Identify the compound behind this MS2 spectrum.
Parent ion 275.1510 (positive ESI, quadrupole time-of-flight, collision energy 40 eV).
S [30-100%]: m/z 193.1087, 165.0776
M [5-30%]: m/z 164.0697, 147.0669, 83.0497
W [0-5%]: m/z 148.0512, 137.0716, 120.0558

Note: [M+H]+ assumed; M = 275.1510 - 1.0073 = 274.1437 Da.
Elemental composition C14H18N4O2 (+2.7 ppm, RDBE 8), picked from 13 formulas within 10 ppm.
Which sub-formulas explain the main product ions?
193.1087 C9H13N4O+, loss of C5H6O
165.0776 C7H9N4O+, loss of C7H10O
147.0669 C7H7N4+, loss of C7H12O2
83.0497 C5H7O+, loss of C9H12N4O
Product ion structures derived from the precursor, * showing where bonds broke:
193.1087 *Nc1n[nH]c2cc(C)n(CC)c(=O)c12
165.0776 *Nc1n[nH]c2cc(C)n(*)c(=O)c12
83.0497 *C(=O)C1CC1C
Answer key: (1S,2S)-N-{5-ethyl-6-methyl-4-oxo-1H,4H,5H-pyrazolo[4,3-c]pyridin-3-yl}-2-methylcyclopropane-1-carboxamide (C14H18N4O2); SMILES [nH]1nc(NC(=O)C2CC2C)c2c(=O)n(CC)c(C)cc12
